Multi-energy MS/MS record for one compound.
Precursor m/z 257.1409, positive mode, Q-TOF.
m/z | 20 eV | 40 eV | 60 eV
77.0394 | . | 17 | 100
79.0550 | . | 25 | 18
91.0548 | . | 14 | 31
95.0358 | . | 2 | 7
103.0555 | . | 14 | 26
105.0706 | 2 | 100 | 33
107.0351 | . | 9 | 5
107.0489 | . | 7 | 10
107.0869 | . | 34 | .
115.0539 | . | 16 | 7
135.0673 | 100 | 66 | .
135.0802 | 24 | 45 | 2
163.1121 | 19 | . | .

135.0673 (C6H7N4+) rules the low-energy spectrum, and 77.0394 (C6H5+) rules the high-energy one.
{"adduct": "[M+H]+", "formula": "C14H16N4O", "smiles": "Cc1ccc(OCCCn2cnc(C#N)n2)cc1C"}
